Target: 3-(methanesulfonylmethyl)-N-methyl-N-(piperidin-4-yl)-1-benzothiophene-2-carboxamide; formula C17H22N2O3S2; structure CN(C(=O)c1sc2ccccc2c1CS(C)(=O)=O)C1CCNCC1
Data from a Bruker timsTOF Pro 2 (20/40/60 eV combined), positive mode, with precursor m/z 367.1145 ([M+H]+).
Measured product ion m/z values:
high (>30%)	191.0170 / 367.1153 [C17H23N2O3S2+]
mid (5-30%)	84.0822 [C5H10N+] / 135.0274 [C8H7S+] / 147.0271 [C9H7S+] / 175.0224 [C10H7OS+] / 204.0491 [C11H10NOS+] / 284.0425 [C12H14NO3S2+] / 287.1228 [C16H19N2OS+]
low (<5%)	82.0664 [C5H8N+] / 91.0553 / 146.0195 [C9H6S+] / 161.0065 [C9H5OS+] / 202.0334 [C11H8NOS+] / 252.9997 [C11H9O3S2+]
